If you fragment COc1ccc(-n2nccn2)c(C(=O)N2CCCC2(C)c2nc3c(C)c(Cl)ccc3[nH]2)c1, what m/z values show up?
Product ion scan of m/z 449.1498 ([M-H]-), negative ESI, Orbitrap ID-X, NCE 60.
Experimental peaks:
tall, above 30% of base peak | 219.0687 [C12H12ClN2-]
medium, 5-30% | 68.0250 [C2H2N3-], 117.0455 [C7H5N2-], 150.0430, 175.0383, 204.0452, 231.0686 [C13H12ClN2-]
short, below 5% | 41.9981 [CNO-]
